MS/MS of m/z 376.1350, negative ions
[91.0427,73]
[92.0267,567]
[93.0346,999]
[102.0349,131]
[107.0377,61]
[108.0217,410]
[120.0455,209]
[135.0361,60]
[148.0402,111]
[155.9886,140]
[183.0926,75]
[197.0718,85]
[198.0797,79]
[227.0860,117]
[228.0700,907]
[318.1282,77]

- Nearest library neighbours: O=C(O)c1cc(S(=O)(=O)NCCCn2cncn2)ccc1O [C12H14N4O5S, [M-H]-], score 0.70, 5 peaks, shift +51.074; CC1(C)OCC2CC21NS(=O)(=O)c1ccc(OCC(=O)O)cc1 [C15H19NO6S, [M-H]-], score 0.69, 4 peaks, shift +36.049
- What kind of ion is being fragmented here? [M-H]-
- Formulas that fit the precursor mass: C18H23N3O4S (+3.6 ppm), C17H26Cl2FN3O (-3.8 ppm), C21H20ClN5 (+4.1 ppm), C17H25ClFNO5 (+4.6 ppm); 48 CHNOPSFCl formulas within 5 ppm
- What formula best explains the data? C18H23N3O4S
- Detected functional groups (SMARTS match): amide, sulfonamide, benzene ring, pyridine
- Suggested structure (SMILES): CCC(C)NS(=O)(=O)c1ccc(OCC(=O)NCc2ccncc2)cc1
- Common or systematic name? 2-[4-(butan-2-ylsulfamoyl)phenoxy]-N-(pyridin-4-ylmethyl)acetamide
- MS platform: Orbitrap ID-X, MSn scans merged into one pseudo-MS2
- Collision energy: stepped or merged NCE 20/30/40/60
